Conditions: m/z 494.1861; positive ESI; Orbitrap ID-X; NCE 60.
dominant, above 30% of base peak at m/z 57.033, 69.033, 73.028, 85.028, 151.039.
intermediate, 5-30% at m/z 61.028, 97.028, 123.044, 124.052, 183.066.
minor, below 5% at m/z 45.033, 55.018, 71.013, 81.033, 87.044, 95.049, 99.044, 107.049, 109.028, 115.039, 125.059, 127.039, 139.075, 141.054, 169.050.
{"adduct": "[M+NH4]+", "neutral_mass": "476.1530", "precursor_ion": "C20H32NO13+", "fragments": "151.039 C8H7O3+; 85.028 C4H5O2+; 73.028 C3H5O2+", "formula": "C20H28O13", "rdbe": "7", "class": "Organic oxygen compounds > Organooxygen compounds > Carbohydrates and carbohydrate conjugates", "groups": "ester, alcohol, methoxy, glycoside, benzene ring", "smiles": "COC(=O)c1ccc(OC)cc1OC1OC(COC2OCC(O)C(O)C2O)C(O)C(O)C1O", "name": "Primeverin"}
